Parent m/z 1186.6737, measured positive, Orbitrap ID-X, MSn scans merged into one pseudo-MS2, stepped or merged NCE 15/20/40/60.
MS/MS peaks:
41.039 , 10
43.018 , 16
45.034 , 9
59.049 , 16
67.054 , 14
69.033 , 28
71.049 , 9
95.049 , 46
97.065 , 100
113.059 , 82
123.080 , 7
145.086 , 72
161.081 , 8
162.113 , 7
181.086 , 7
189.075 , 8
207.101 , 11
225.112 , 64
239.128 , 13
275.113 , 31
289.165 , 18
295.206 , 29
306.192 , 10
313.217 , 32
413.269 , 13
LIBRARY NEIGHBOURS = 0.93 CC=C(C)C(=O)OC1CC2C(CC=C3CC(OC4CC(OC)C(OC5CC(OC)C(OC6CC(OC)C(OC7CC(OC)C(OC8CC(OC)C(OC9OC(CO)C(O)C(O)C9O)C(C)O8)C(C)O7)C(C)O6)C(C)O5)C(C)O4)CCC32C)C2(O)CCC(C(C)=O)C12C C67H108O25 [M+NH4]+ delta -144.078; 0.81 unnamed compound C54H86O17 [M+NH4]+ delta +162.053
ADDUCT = [M+NH4]+
FORMULA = C60H96O22
FRAGMENTS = 313.217 C21H29O2+, 275.113 C12H19O7+, 113.059 C6H9O2+, 97.065 C6H9O+, 95.049 C6H7O+, 69.033 C4H5O+, 59.049 C3H7O+, 43.018 C2H3O+
CLASS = Steroids and steroid derivatives
NP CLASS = Terpenoids > Steroids
SMILES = CC=C(C)C(=O)OC1CC2C(CC=C3CC(OC4CC(OC)C(OC5CC(OC)C(OC6CC(OC)C(OC7CC(OC)C(OC8OC(CO)C(O)C(O)C8O)C(C)O7)C(C)O6)C(C)O5)C(C)O4)CCC32C)C2(O)CCC(C(C)=O)C12C
NAME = Hoodigoside I
REPORTED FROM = Hoodia gordonii
